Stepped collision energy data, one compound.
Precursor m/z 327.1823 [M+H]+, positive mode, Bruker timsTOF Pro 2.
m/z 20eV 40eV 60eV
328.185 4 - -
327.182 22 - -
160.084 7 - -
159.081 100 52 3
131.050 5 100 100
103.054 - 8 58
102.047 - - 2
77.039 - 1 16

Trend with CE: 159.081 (C11H11O+) dominant early, 131.050 (C9H7O+) dominant late.
FRAGMENTS: 159.081 C11H11O+; 131.050 C9H7O+; 103.054 C8H7+; 77.039 C6H5+
FORMULA: C18H22N4O2
SMILES: Cn1ncnc1C1COCCN1C(=O)c1ccc(C2CCC2)cc1
